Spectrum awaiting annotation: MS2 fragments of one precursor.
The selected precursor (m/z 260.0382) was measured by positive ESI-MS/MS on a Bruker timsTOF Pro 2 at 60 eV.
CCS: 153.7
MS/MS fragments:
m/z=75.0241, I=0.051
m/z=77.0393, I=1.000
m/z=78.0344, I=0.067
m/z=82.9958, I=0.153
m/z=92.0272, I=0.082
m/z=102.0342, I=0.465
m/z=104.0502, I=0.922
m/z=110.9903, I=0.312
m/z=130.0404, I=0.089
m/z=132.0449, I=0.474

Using [M+H]+, the arithmetic 260.0382 - 1.0073 gives 259.0309 Da for M.
My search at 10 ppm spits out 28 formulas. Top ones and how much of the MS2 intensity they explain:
C13H9NO3S +2.4 ppm, 100%
C10H7F2NO5 +6.5 ppm, 100%
C11H6FN5S -7.2 ppm, 100%
C5H5F4N5O3 -7.4 ppm, 100%
Fragments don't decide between C13H9NO3S and C10H7F2NO5 here. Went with C13H9NO3S (+2.4 ppm, RDBE 10).
Product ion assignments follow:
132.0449 C8H6NO+, loss of C5H4O2S
110.9903 C5H3OS+, loss of C8H7NO2
104.0502 C7H6N+, loss of C6H4O3S
102.0342 C7H4N+, loss of C6H6O3S
82.9958 C4H3S+, loss of C9H7NO3
77.0393 C6H5+, loss of C7H5NO3S; phenyl
So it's O=C(OCc1nc2ccccc2o1)c1ccsc1, which fits C13H9NO3S.
